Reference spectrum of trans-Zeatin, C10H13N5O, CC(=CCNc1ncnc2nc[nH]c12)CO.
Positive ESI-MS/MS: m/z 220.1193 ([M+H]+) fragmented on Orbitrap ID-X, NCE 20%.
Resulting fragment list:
DOMINANT (30-100%) at m/z 136.062 [C5H6N5+] 220.119 [C10H14N5O+].
INTERMEDIATE (5-30%) at m/z 43.018 148.062 [C6H6N5+] 185.082 [C10H9N4+] 202.109 [C10H12N5+].
